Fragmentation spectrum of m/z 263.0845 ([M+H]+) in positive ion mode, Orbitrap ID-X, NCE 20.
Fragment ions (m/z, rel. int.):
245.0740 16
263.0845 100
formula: C13H14N2O2S
neutral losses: H2O (water) to 245.0740
smiles: O=C(O)C1CCCN(c2nc3ccccc3s2)C1
